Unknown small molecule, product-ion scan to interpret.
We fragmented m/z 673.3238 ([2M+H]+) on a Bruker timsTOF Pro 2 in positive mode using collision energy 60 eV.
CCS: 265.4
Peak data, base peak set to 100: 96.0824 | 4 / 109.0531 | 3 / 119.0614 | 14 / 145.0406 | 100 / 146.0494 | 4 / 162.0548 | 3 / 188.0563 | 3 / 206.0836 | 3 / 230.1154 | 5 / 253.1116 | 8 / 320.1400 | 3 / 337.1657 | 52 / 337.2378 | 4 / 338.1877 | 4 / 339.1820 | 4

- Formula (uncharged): C19H20N4O2
- What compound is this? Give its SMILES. CC(C)CC(=O)Nc1ccc(NC(=O)c2cnn3ccccc23)cc1
